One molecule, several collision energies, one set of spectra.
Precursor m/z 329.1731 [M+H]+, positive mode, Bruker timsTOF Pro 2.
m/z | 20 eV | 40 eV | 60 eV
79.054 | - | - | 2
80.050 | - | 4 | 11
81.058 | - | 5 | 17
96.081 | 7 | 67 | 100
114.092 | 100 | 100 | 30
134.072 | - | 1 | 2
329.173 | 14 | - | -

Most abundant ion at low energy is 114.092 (C6H12NO+); at high energy it is 96.081 (C6H10N+).
- Assign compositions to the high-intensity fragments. 114.092 C6H12NO+; 96.081 C6H10N+; 81.058 C5H7N+; 80.050 C5H6N+
- Assigned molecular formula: C16H20N6O2
- Which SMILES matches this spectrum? C1(O)CN(C)C(C)(c2nc(-c3cnn4c(C)cc(C)nc34)no2)C1
